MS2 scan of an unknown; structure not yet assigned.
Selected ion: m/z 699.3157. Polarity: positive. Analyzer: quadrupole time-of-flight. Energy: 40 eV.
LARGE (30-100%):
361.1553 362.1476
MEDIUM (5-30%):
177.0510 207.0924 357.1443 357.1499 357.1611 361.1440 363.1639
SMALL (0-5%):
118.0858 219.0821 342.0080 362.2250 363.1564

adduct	[2M+Na]+
formula	C20H22N2O3
smiles	Cc1ccc(-c2ccncc2)cc1NC(=O)CC1(C(=O)O)CCCC1
name	1-({[2-methyl-5-(pyridin-4-yl)phenyl]carbamoyl}methyl)cyclopentane-1-carboxylic acid
